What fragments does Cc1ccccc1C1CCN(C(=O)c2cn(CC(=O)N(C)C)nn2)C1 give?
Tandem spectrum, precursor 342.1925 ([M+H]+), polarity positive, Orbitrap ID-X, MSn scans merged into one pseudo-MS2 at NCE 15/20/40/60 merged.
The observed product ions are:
big peaks (above 30% of base peak) | 153.0657; 86.0599 [C4H8NO+]; 58.0650 [C3H8N+]
mid-size peaks (5-30%) | 342.1923 [C18H24N5O2+]; 162.1276 [C11H16N+]; 44.0494 [C2H6N+]
small peaks (below 5%) | 314.1863; 145.1010 [C11H13+]; 125.0708; 119.0489; 105.0696 [C8H9+]; 82.0284 [C4H4NO+]; 43.0178 [C2H3O+]
